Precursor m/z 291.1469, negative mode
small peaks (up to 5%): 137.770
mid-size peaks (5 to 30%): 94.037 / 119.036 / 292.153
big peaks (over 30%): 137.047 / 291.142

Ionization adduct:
[M-H]-
Monoisotopic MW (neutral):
292.1535
Candidate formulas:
C14H20N4O3 (+2.2 ppm), C12H22F2N4S (+2.9 ppm), C9H21ClN8O (+5.1 ppm); 14 CHNOPSFCl formulas within 10 ppm
Based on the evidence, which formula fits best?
C14H20N4O3
Structure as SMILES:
Nc1nccnc1C(=O)NCC(C(=O)O)C1CCCCC1
Instrument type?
Bruker timsTOF Pro 2
Which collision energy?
20/40/60 eV combined
CCS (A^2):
243.6
